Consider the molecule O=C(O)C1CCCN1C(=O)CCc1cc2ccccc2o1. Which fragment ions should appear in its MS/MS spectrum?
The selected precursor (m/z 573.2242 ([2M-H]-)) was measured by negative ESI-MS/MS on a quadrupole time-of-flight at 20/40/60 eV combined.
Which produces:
mz  Height
114.056  415
242.117  150
286.108  1000
Ion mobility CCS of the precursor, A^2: 232.4
